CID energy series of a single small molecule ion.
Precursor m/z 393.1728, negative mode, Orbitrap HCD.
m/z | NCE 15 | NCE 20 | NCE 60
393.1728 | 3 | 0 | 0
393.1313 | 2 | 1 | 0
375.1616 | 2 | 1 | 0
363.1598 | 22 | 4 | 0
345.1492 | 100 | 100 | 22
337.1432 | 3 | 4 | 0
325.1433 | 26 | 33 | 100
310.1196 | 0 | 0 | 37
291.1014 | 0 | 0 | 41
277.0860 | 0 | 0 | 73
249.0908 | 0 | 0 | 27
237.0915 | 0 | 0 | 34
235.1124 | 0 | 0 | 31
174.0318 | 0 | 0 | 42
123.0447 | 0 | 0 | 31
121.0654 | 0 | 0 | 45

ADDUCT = [M-H]-
FORMULA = C21H27FO6
CLASS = Lipids and lipid-like molecules > Steroids and steroid derivatives > Hydroxysteroids
SMILES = CC12C=CC(=O)C=C1CCC1C3CC(O)C(O)(C(=O)CO)C3(C)CC(O)C12F
NAME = triamcinolone
